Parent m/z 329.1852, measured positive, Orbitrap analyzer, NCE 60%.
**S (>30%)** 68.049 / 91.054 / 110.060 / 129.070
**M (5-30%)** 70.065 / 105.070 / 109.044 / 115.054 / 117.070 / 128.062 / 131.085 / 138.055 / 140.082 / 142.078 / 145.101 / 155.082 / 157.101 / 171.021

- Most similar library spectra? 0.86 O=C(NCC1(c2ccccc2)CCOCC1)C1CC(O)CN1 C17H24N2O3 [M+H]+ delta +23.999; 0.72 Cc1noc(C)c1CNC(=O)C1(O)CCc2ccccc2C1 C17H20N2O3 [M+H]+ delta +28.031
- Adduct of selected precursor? [M+H]+
- Formulas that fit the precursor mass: C19H24N2O3 (-2.3 ppm), C12H30ClN4O2P (-4.8 ppm), C12H29N2O6P (+4.9 ppm); 18 CHNOPSFCl formulas within 5 ppm
- Neutral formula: C19H24N2O3
- SMILES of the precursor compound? Cc1noc(C)c1CC(=O)NCC1(c2ccccc2)CCOCC1
